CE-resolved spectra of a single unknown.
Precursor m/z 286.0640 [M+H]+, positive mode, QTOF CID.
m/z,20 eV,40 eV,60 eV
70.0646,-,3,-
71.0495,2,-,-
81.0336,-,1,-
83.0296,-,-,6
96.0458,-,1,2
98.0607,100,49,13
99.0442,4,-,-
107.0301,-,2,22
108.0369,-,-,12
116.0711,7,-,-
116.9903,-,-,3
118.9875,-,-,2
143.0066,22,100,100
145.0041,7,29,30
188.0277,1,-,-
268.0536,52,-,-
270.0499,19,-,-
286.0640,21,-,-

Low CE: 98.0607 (C5H8NO+) most intense. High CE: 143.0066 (C7H5ClF+) most intense.
Neutral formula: C13H13ClFNO3
Translate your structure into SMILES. O=C(Cc1ccc(F)cc1Cl)NC1CC(C(=O)O)C1
